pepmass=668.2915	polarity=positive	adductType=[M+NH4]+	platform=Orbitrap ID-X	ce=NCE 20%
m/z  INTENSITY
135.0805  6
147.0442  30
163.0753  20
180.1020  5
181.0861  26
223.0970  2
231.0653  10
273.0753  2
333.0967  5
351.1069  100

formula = C32H42O14
fragments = 351.1069 C17H19O8+; 181.0861 C10H13O3+; 147.0442 C9H7O2+
class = Terpene glycosides
smiles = CC(=O)OCC1(O)CCC2C(COC3OC(CO)C(O)C(O)C3OC(=O)C=Cc3ccc(O)cc3)=COC(OC(=O)CC(C)C)C21
